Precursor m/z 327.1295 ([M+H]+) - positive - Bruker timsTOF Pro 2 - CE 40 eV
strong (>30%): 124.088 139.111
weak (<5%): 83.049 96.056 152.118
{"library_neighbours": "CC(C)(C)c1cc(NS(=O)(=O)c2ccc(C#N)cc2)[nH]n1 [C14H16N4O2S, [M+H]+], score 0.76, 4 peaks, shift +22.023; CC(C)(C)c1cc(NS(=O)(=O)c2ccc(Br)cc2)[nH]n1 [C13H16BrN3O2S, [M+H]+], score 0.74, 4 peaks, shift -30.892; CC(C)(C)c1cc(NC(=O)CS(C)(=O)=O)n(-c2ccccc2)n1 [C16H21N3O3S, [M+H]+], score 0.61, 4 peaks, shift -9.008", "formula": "C14H19FN4O2S", "smiles": "CCn1nc(C(C)(C)C)cc1NS(=O)(=O)c1cncc(F)c1"}
